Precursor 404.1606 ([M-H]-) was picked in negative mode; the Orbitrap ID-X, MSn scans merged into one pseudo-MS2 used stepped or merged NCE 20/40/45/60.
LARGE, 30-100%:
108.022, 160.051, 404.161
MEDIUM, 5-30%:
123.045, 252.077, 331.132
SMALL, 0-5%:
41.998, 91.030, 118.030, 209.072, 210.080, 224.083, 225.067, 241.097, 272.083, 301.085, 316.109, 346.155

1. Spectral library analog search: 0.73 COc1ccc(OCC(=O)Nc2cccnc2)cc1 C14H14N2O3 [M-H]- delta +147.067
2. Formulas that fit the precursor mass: C13H29FN3O8P (+0.6 ppm), C18H32ClN3OS2 (+0.8 ppm), C13H21F2N9O4 (-1.4 ppm), C22H26F2NO2P (+2.4 ppm), C23H23N3O4 (-2.4 ppm); 59 CHNOPSFCl formulas within 5 ppm
3. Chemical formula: C23H23N3O4
4. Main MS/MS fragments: 252.077 C14H10N3O2-, 160.051 C8H6N3O-, 108.022 C6H4O2-
5. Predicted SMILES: C(=O)(COc1ccc(OC)cc1)Nc1c(C#N)c(C)c(C)n1-c1ccc(OC)cc1
6. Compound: N-[3-cyano-1-(4-methoxyphenyl)-4,5-dimethyl-1H-pyrrol-2-yl]-2-(4-methoxyphenoxy)acetamide
